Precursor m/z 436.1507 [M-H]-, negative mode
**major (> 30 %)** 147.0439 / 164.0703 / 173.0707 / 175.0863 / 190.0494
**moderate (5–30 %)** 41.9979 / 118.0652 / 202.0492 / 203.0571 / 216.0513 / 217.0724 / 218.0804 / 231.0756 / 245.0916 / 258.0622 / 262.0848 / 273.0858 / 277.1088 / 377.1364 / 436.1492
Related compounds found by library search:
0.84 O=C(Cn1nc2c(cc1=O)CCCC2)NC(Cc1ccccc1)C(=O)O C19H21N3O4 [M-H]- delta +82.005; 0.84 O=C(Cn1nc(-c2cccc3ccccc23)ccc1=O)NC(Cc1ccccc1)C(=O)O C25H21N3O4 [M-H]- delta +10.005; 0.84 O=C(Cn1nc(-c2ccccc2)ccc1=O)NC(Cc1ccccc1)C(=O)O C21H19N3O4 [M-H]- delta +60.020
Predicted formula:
C23H23N3O6
Fragment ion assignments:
231.0756 C12H11N2O3-; 202.0492 C11H8NO3-; 190.0494 C10H8NO3-; 175.0863 C10H11N2O-; 173.0707 C10H9N2O-; 164.0703 C9H10NO2-; 118.0652 C8H8N-; 41.9979 CNO-
DBE:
14
Assigned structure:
COc1ccc(-c2ccc(=O)n(CC(=O)NC(Cc3ccccc3)C(=O)O)n2)cc1OC
Instrument:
Orbitrap ID-X
Which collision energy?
NCE 30%
